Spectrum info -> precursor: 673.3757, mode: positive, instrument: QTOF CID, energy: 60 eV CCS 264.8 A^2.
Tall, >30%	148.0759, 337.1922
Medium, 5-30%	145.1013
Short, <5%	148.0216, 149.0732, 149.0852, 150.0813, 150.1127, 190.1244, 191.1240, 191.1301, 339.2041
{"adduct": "[2M+H]+", "formula": "C21H24N2O2", "fragments": "337.1922 C21H25N2O2+; 190.1244 C12H16NO+; 149.0732 C8H9N2O+; 148.0759 C9H10NO+; 145.1013 C11H13+", "smiles": "O=C(Cc1ccc2c(c1)CCCC2)NC1CCCc2[nH]c(=O)ccc21"}
